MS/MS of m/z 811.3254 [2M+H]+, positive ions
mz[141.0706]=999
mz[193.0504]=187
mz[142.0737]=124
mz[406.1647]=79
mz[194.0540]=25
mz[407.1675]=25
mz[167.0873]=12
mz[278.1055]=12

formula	C24H23NO5
smiles	COc1cc(C(=O)N2CC(OCc3cccc4ccccc34)C2)cc2c1OCCO2
instrument	Bruker timsTOF Pro 2
collision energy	60 eV
ccs	280.4
